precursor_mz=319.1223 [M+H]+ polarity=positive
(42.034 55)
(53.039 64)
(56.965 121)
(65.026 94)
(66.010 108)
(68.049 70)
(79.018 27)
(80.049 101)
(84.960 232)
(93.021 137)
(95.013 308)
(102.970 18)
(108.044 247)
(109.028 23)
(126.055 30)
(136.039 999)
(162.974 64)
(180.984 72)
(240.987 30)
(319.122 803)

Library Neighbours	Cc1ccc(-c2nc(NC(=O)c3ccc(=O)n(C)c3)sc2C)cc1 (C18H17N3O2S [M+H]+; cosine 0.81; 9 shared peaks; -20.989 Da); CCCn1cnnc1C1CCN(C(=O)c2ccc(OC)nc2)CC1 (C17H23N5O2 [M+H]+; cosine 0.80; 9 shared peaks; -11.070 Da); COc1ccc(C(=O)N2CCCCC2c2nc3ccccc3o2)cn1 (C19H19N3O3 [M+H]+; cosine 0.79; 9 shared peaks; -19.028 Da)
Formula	C15H18N4O2S
Precursor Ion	C15H19N4O2S+
Smiles	COc1ccc(C(=O)N2CCN(c3nc(C)cs3)CC2)cn1
Instrument	Orbitrap ID-X, MSn scans merged into one pseudo-MS2
Collision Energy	merged NCE 15/20/30/40/60
